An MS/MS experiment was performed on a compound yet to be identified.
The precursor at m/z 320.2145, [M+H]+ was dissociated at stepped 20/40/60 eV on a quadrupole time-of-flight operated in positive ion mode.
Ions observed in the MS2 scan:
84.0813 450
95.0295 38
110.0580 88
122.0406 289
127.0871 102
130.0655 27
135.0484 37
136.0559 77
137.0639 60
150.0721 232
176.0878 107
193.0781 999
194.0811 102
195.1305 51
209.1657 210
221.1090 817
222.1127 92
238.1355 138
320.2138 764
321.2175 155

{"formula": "C18H26FN3O", "smiles": "CCC1(CNC(=O)N2CCC(Nc3ccccc3F)CC2)CC1", "name": "N-[(1-ethylcyclopropyl)methyl]-4-[(2-fluorophenyl)amino]piperidine-1-carboxamide"}
